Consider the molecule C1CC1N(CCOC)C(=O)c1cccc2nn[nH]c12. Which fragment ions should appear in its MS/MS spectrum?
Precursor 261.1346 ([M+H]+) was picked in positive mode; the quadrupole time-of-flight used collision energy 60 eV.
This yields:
[90.0347=100 [C6H4N+], 103.0549=2, 117.0217=2, 118.0294=21, 146.0362=18 [C7H4N3O+]]
